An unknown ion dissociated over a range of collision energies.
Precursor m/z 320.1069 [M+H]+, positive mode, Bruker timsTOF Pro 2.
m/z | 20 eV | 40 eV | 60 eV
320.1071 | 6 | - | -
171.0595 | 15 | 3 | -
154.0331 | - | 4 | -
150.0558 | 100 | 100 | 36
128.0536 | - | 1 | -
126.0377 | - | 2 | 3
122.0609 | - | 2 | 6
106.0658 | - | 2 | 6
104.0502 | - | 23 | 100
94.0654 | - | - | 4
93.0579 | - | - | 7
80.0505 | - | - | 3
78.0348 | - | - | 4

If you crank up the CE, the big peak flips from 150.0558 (C8H8NO2+) to 104.0502 (C7H6N+).
- Write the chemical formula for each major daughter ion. 171.0595 C7H11N2OS+, 150.0558 C8H8NO2+, 104.0502 C7H6N+
- What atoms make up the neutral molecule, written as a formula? C15H17N3O3S
- Annotation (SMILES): CCc1nc(C)c(C(=O)NC(Cc2ccncc2)C(=O)O)s1
